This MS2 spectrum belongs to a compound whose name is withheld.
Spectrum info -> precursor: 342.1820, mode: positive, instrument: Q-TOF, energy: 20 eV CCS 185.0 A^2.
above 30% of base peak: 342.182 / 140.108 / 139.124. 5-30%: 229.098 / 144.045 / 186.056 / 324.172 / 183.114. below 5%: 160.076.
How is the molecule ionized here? [M+H]+. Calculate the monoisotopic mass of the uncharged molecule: 341.1739. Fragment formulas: 324.172 C19H22N3O2+, 229.098 C13H13N2O2+, 186.056 C11H8NO2+, 183.114 C9H15N2O2+, 144.045 C9H6NO+, 140.108 C8H14NO+, 139.124 C8H15N2+. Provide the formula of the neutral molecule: C19H23N3O3. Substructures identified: amide; lactam; benzene ring. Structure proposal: O=C1CCCCCN1CCNC(=O)c1c(-c2ccccc2)noc1C.
